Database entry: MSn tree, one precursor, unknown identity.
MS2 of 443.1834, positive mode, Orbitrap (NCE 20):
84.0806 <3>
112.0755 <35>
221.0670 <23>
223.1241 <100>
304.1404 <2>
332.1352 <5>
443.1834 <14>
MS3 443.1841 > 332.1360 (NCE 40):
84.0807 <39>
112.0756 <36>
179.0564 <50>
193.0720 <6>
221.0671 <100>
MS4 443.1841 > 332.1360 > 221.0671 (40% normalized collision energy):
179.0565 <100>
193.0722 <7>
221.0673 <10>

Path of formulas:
C21H24FN6O4+ -(C6H6FN)-> C15H18N5O4+ -(C6H9NO)-> C9H9N4O3+
What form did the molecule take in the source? [M+H]+. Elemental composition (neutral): C21H23FN6O4. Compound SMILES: Cn1c(=O)[nH]c(=O)c2[nH]c(CCC(=O)N3CCC(C(=O)Nc4cccc(F)c4)CC3)nc21.
